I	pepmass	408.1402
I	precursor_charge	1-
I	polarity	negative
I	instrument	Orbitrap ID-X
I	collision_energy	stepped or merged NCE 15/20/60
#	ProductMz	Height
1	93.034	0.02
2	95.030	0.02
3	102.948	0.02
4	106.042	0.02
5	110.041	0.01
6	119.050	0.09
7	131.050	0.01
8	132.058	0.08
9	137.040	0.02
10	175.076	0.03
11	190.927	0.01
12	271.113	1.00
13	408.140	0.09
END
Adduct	[M-H]-
Formula	C24H21F2NO3
Smiles	O=C1C(CCC(O)c2ccc(F)cc2)C(c2ccc(O)cc2)N1c1ccc(F)cc1
Name	Ezetimibe
